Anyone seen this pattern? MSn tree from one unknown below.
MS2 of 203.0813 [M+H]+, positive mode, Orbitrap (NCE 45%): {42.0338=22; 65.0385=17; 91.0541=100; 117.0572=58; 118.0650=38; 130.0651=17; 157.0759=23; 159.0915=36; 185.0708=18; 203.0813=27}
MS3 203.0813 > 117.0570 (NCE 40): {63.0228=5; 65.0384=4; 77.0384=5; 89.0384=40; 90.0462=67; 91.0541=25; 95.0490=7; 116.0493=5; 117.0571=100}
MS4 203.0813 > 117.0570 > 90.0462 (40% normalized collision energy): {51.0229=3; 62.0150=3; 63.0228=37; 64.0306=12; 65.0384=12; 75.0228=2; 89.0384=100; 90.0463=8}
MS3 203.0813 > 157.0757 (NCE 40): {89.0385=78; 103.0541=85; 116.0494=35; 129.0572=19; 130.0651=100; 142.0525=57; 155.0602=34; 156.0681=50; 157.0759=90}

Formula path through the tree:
C11H11N2O2+ -(CH2O2)-> C10H9N2+
Formula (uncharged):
C11H10N2O2
Molecular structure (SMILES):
Cc1ccn(-c2cccc(C(=O)O)c2)n1
